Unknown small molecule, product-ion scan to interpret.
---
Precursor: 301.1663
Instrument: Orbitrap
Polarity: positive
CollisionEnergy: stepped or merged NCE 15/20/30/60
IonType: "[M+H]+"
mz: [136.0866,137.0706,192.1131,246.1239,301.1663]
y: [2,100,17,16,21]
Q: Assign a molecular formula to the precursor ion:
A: C16H21N4O2+
Q: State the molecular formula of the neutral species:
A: C16H20N4O2
Q: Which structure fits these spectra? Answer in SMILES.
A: Cc1cc(OC2CN(C(=O)c3c(C)nn(C)c3C)C2)ccn1
